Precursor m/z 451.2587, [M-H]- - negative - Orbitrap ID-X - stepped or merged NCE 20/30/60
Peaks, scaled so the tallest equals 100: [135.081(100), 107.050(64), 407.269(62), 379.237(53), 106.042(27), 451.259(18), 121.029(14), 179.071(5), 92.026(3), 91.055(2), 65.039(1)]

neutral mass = 452.2675
formula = C27H36N2O4
fragments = 407.269 C26H35N2O2-, 379.237 C24H31N2O2-, 135.081 C9H11O-, 107.050 C7H7O-, 106.042 C7H6O-
class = Piperidines / Phenylpiperidines
np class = Terpenoids / Diterpenoids
groups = carboxylic acid, amide, aniline nitrogen, benzene ring, piperidine
smiles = CCOc1cc(CC(=O)NC(CC(C)C)c2ccccc2N2CCCCC2)ccc1C(=O)O
name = Repaglinide
reported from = Salvia regla
